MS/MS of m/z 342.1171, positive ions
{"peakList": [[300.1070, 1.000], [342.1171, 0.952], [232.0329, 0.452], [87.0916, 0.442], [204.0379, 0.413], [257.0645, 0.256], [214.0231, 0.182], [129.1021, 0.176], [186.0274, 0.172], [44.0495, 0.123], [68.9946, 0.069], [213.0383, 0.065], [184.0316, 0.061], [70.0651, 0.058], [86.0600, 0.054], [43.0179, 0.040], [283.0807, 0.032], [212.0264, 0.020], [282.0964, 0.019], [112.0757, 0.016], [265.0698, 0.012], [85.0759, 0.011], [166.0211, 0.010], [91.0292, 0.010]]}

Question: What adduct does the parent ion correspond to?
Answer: [M+H]+
Question: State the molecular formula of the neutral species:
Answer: C14H14F3N5O2
Question: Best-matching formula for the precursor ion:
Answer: C14H15F3N5O2+
Question: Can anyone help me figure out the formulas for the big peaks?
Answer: 300.1070 C12H13F3N5O+, 257.0645 C10H8F3N4O+, 214.0231 C8H3F3N3O+, 186.0274 C7H3F3N3+, 129.1021 C6H13N2O+, 87.0916 C4H11N2+, 68.9946 CF3+, 44.0495 C2H6N+
Question: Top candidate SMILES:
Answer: CC(=O)N1CCN(C(=O)c2cncc3[nH]c(C(F)(F)F)nc23)CC1
Question: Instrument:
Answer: Orbitrap ID-X
Question: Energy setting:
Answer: merged NCE 20/30/60
